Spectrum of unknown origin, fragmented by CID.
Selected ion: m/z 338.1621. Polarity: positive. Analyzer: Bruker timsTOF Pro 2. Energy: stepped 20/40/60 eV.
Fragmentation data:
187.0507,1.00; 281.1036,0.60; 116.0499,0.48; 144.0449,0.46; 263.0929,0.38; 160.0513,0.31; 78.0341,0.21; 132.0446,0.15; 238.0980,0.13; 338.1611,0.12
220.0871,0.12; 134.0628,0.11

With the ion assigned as [M+H]+, the free molecule has mass 338.1621 - 1.0073 = 337.1548.
10 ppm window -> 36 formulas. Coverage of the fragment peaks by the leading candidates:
C15H20FN5O3 -0.6 ppm, 66%
C16H24N3O3P -2.1 ppm, 66%
C18H19N5O2 +2.8 ppm, 97%
C15H23N5O2S -7.2 ppm, 72%
Fragment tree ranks C18H19N5O2 first (+2.8 ppm, RDBE 12).
Fragment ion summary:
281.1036 C15H13N4O2+, loss of C3H7N
263.0929 C15H11N4O+, loss of C3H9NO
238.0980 C14H12N3O+, loss of C4H8N2O
160.0513 C8H6N3O+, loss of C10H14N2O
144.0449 C9H6NO+, loss of C9H14N4O
132.0446 C8H6NO+, loss of C10H14N4O
116.0499 C8H6N+, loss of C10H14N4O2
Substructure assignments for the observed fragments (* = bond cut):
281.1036 *C(=O)c1ccccc1NCCn1nc2ccccn2c1=O
160.0513 *CCn1nc2ccccn2c1=O
144.0449 *CCNc1ccccc1C(*)=O
132.0446 *CNc1ccccc1C(*)=O
Identified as N-cyclopropyl-2-[(2-{3-oxo-2H,3H-[1,2,4]triazolo[4,3-a]pyridin-2-yl}ethyl)amino]benzamide (C18H19N5O2); SMILES: O=C(NC1CC1)c1ccccc1NCCn1nc2ccccn2c1=O
Positional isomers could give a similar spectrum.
